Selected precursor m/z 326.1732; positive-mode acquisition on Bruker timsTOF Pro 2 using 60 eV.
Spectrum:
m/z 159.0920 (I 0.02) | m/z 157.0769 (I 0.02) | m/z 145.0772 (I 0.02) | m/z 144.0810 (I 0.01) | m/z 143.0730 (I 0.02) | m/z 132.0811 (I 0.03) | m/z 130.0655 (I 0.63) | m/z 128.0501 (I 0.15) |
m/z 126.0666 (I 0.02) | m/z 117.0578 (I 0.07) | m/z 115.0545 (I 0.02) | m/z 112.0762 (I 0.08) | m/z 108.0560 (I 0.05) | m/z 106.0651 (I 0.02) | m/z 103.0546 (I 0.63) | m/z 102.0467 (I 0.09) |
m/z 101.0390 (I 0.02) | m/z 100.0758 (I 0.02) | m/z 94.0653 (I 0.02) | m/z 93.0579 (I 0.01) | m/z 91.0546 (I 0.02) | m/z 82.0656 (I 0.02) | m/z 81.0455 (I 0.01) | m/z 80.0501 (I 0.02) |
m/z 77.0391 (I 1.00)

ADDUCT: [M+H]+
FORMULA: C16H19N7O
SMILES: c1ccc(-n2cc(CN3CCOC(Cn4cncn4)C3)nn2)cc1
